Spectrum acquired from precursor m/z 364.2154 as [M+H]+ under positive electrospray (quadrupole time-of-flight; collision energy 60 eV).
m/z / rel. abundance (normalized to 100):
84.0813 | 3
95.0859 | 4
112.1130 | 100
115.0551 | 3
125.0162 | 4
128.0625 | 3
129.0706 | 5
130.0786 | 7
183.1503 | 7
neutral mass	363.2077
candidate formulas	C20H30ClN3O (+1.1 ppm), C15H27F6N3 (-7.7 ppm), C13H29N7O3S (+7.9 ppm); 30 CHNOPSFCl formulas within 10 ppm
formula	C20H30ClN3O
precursor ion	C20H31ClN3O+
fragments	183.1503 C10H19N2O+, 130.0786 C10H10+, 112.1130 C7H14N+
diagnostic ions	125.0162 = chlorobenzyl, 84.0813 = tetrahydropyridinium (piperidine type)
smiles	CN(C)CCC1CCN(C(=O)NC2CC(c3ccccc3Cl)C2)CC1
